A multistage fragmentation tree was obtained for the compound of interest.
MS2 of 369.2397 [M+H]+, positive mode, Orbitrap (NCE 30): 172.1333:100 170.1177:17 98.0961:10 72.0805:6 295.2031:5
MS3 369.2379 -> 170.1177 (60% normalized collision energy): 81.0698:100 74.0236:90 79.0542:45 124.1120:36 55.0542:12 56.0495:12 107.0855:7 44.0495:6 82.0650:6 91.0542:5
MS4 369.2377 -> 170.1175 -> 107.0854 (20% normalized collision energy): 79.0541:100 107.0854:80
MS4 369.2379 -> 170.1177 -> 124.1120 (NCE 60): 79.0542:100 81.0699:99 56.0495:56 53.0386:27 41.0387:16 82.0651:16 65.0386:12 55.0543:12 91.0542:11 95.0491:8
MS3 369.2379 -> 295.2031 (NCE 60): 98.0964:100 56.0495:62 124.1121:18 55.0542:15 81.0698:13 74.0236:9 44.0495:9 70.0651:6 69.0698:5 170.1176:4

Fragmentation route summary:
C19H33N2O5+ -(C10H17NO3)-> C9H16NO2+ -(CH5NO2)-> C8H11+
C19H33N2O5+ -(C10H17NO3)-> C9H16NO2+ -(CH2O2)-> C8H14N+
C19H33N2O5+ -(C3H6O2)-> C16H27N2O3+
formula	C19H32N2O5
name	Perindopril
smiles	CCCC(NC(C)C(=O)N1C(C(=O)O)CC2CCCCC21)C(=O)OCC
